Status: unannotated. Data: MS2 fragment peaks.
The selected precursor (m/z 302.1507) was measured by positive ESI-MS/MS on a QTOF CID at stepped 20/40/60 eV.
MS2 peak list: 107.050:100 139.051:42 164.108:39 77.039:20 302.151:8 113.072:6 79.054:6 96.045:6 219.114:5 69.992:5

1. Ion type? [M+H]+
2. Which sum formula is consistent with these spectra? C16H19N3O3
3. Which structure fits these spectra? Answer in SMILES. Cc1nc(NC(=O)N(Cc2cccc(O)c2)C2CC2)oc1C
